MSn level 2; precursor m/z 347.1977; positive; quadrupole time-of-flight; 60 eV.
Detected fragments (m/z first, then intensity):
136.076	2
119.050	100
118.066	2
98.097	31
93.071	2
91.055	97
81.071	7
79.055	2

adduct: [M+H]+
formula: C19H26N2O4
precursor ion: C19H27N2O4+
fragments: 119.050 C8H7O+, 98.097 C6H12N+, 91.055 C7H7+, 81.071 C6H9+
groups: ester, amide, methoxy, benzene ring
smiles: COC(=O)C1(NC(=O)CCNC(=O)c2ccccc2C)CCCCC1
